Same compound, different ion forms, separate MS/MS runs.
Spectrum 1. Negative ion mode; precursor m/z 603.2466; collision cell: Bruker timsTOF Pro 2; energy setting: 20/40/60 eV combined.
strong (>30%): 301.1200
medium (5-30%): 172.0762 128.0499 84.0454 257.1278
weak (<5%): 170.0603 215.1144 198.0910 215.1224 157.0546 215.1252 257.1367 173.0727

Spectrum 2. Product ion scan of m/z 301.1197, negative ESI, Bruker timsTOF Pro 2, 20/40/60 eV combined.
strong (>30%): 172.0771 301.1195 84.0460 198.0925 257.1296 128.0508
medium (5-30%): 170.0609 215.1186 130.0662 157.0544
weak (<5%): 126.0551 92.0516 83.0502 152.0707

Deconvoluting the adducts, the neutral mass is 302.1269 from 603.2466 as [2M-H]-, 302.1270 from 301.1197 as [M-H]-.
Q: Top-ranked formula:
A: C16H18N2O4
Q: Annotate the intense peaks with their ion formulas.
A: from the [M-H]- precursor, 257.1296 C15H17N2O2-; 198.0925 C13H12NO-; 172.0771 C11H10NO-; 128.0508 C9H6N-; 84.0460 C4H6NO-
Q: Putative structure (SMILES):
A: CC(=O)N1CCC(NC(=O)C2(C(=O)O)CC2)c2ccccc21
